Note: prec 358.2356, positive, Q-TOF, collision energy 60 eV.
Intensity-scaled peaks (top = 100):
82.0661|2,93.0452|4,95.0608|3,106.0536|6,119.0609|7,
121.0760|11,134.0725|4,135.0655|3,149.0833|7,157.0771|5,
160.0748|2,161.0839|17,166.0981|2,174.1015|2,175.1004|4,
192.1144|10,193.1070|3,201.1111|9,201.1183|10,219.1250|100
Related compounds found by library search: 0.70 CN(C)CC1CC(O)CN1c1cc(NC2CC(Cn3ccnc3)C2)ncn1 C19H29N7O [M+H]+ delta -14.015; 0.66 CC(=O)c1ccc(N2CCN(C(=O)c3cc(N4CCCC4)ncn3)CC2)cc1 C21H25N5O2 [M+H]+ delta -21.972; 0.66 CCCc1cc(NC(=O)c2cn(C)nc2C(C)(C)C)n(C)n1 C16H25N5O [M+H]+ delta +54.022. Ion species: [M+H]+. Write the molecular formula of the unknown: C18H27N7O. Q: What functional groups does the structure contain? alcohol, tertiary amine, pyrrolidine, imidazole, pyrimidine. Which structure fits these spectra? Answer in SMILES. CN(C)CC1CC(O)CN1c1cc(NC2CC(c3ncc[nH]3)C2)ncn1. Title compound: (3R,5R)-5-[(dimethylamino)methyl]-1-(6-{[3-(1H-imidazol-2-yl)cyclobutyl]amino}pyrimidin-4-yl)pyrrolidin-3-ol.
